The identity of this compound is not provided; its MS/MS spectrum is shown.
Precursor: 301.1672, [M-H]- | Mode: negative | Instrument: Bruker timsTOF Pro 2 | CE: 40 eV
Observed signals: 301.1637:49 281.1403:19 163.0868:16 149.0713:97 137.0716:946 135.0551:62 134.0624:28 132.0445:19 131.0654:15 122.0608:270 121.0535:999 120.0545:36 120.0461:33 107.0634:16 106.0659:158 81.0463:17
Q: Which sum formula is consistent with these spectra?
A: C16H22N4O2
Q: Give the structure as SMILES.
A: Cc1ccc(O)c(CN2CC(CO)C(c3cnn(C)c3)C2)n1
